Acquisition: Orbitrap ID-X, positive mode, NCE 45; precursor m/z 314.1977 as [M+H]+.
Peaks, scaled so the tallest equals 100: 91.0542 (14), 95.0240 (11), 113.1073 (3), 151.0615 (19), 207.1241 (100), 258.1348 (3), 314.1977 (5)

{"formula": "C17H23N5O", "smiles": "CCCCN(C)c1ncc(C(=O)NCc2ccccc2)c(N)n1", "name": "4-AMINO-N-BENZYL-2-[BUTYL(METHYL)AMINO]PYRIMIDINE-5-CARBOXAMIDE"}
